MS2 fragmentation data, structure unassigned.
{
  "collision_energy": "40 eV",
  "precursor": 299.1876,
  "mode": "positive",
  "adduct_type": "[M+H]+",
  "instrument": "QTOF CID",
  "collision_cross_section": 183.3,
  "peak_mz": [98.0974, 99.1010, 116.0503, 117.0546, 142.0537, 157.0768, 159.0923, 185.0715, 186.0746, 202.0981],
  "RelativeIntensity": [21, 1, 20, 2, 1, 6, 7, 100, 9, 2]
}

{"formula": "C17H22N4O", "smiles": "c1ccc(-c2cc(C(=O)NCC3CCNCC3)n(C)n2)cc1", "name": "1-methyl-3-phenyl-N-[(piperidin-4-yl)methyl]-1H-pyrazole-5-carboxamide"}
